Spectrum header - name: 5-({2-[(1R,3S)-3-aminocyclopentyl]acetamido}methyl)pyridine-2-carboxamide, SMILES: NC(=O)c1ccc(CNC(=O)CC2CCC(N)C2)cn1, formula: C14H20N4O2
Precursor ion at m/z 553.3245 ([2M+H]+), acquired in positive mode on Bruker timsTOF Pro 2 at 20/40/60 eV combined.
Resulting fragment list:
108.081 : 9
190.122 : 13
193.147 : 11
277.166 : 100
